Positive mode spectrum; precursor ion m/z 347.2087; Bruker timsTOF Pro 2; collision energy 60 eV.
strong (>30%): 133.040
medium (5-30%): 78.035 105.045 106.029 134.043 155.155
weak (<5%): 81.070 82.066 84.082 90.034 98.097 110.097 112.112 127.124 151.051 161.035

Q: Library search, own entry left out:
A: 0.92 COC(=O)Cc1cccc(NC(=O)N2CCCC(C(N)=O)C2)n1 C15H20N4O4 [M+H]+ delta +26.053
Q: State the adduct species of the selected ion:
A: [M+H]+
Q: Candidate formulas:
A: C16H31N2O4P (-2.1 ppm), C18H26N4O3 (+2.7 ppm), C18H29ClF2N2 (+7.8 ppm); 27 CHNOPSFCl formulas within 10 ppm
Q: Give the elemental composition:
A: C18H26N4O3
Q: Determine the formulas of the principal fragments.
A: 155.155 C9H19N2+, 133.040 C7H5N2O+, 106.029 C6H4NO+, 105.045 C6H5N2+, 78.035 C5H4N+
Q: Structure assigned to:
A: methyl 2-[6-({3-ethyl-3,9-diazabicyclo[4.2.1]nonane-9-carbonyl}amino)pyridin-2-yl]acetate
Q: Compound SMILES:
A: CCN1CCC2CCC(C1)N2C(=O)Nc1cccc(CC(=O)OC)n1
